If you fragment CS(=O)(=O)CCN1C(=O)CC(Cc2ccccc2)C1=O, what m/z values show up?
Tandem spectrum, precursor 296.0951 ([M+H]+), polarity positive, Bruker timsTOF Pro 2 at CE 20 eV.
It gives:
[
(117.0705 | 156) <C9H9+>;
(124.0439 | 483) <C3H10NO2S+>;
(145.0656 | 961) <C10H9O+>;
(173.0605 | 999) <C11H9O2+>;
(216.1029 | 538) <C13H14NO2+>;
(250.0899 | 46) <C13H16NO2S+>;
(268.1012 | 40) <C13H18NO3S+>;
(278.0851 | 108) <C14H16NO3S+>;
(296.0954 | 941) <C14H18NO4S+>
]
